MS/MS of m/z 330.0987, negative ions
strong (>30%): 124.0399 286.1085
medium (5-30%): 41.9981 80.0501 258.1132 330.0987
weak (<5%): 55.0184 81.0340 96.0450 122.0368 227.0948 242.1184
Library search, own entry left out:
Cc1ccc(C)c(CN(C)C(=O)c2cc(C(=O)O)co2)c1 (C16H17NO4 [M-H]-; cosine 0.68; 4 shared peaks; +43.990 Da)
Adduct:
[M-H]-
Formulas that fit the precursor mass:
C8H19F2N7OS2 (-0.2 ppm), C13H14ClN9 (-0.3 ppm), C17H17NO6 (+1.2 ppm), C15H19F2NO3S (+1.8 ppm); 30 CHNOPSFCl formulas within 5 ppm
What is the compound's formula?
C17H17NO6
Report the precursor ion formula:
C17H16NO6-
Can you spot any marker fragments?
41.9981 = cyanate
Proposed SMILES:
N(C(=O)c1cc(C)c(C(=O)O)o1)C1COc2c(cccc2OC)C1
Instrument:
Orbitrap ID-X
CE:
NCE 15/20/60 merged
